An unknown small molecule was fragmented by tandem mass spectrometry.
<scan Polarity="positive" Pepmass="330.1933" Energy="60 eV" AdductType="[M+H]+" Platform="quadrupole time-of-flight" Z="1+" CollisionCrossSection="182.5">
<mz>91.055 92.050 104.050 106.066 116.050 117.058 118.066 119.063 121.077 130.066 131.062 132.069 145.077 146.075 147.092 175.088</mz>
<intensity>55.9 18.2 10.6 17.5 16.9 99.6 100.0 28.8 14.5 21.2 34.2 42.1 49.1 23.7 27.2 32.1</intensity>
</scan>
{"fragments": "145.077 C9H9N2+; 118.066 C8H8N+; 117.058 C8H7N+", "formula": "C17H23N5O2", "smiles": "CN1C(=O)CC(NCc2nc(C(C)(C)C)no2)C1c1cccnc1"}
